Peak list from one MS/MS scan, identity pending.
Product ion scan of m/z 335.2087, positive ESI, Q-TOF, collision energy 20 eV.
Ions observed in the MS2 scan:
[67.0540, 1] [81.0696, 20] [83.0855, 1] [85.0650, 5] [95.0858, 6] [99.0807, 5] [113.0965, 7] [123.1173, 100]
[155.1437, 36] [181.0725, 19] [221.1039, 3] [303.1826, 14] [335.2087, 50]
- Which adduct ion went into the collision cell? [M+H]+
- Predicted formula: C17H26N4O3
- Which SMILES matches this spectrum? CCC1(CC)C(Nc2c(C#N)c(=O)n(C)c(=O)n2C)C(C)C1OC
